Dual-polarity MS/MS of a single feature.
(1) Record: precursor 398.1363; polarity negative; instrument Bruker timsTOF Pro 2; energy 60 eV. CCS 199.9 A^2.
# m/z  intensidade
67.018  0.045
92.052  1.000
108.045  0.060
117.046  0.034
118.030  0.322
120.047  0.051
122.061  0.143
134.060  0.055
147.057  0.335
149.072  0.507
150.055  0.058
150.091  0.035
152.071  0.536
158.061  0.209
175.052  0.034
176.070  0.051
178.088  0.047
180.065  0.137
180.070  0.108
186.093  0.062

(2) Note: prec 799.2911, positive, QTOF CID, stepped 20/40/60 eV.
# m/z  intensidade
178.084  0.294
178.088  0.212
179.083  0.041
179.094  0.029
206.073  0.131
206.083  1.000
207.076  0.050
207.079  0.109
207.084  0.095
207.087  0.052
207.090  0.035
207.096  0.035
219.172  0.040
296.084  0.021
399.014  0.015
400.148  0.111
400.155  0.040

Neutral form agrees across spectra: 399.1436 from 398.1363 as [M-H]-; 399.1419 from 799.2911 as [2M+H]+.
Question: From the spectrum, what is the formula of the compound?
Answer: C20H21N3O6
Question: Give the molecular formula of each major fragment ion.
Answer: from the [M-H]- precursor, 152.071 C8H10NO2-, 149.072 C8H9N2O-, 147.057 C8H7N2O-, 118.030 C7H4NO-, 92.052 C6H6N-
Question: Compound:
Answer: 2-({4-[1-(furan-2-carbonyl)piperidine-2-amido]phenyl}formamido)acetic acid
Question: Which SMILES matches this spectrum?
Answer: O=C(O)CNC(=O)c1ccc(NC(=O)C2CCCCN2C(=O)c2ccco2)cc1
